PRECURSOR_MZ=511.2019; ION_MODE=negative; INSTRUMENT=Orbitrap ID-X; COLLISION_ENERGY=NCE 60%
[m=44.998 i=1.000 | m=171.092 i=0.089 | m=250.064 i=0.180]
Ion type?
[M+HCOO]-
Molecular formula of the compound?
C25H30N4O3S
Any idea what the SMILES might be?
Cc1nn(-c2ccccc2)c(C)c1S(=O)(=O)N1CCC(C(=O)NCCc2ccccc2)CC1
